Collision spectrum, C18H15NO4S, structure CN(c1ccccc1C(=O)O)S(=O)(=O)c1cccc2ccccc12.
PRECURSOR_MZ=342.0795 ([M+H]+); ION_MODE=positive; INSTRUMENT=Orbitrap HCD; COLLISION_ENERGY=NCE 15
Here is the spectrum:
[342.0794,3] [C18H16NO4S+];[324.0691,9] [C18H14NO3S+];[260.1072,42];[191.0161,3] [C10H7O2S+];[151.0628,100] [C8H9NO2+];[150.0549,4] [C8H8NO2+];[134.0600,94] [C8H8NO+]
